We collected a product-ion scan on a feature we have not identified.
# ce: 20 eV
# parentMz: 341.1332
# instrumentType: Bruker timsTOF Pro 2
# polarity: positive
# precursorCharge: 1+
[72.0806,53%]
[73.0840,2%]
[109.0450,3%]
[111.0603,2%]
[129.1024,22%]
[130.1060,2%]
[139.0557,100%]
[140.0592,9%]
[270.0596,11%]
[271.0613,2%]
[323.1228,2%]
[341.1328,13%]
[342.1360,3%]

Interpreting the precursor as [M+H]+ gives M = 341.1332 - 1.0073, i.e. 340.1259 Da.
Mass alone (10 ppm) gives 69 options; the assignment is C16H21FN2O3S, error +0.7 ppm, RDBE 7.
The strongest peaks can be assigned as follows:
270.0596 C12H13FNO3S+, loss of pyrrolidine (C4H9N)
139.0557 C8H8FO+, loss of C8H14N2O2S
129.1024 C6H13N2O+, loss of C10H9FO2S
109.0450 C7H6F+, loss of C9H16N2O3S; fluorobenzyl
72.0806 C4H10N+, loss of C12H12FNO3S
Answer: C16H21FN2O3S, COc1ccc(F)cc1CSCC(=O)NCC(=O)N1CCCC1
